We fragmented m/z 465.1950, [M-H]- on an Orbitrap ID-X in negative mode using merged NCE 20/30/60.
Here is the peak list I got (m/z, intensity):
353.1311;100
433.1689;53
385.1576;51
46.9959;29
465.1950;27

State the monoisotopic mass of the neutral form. 466.2039. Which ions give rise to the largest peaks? 433.1689 C24H25N4O2S-, 385.1576 C21H25N2O3S-, 46.9959 CH3S-. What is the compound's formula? C25H30N4O3S. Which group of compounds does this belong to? Carboxylic acids and derivatives / Amino acids, peptides, and analogues. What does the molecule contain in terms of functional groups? ester; amide; methoxy; secondary amine; thioether; benzene ring; imidazole. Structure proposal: c1(CNCc2cnc[nH]2)ccc(C(=O)NC(CCSC)C(=O)OC)c(-c2ccccc2C)c1.
